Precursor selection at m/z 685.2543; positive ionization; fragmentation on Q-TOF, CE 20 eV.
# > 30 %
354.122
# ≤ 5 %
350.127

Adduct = [2M+Na]+
Formula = C20H17N3O2
Fragments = 354.122 C20H17N3NaO2+
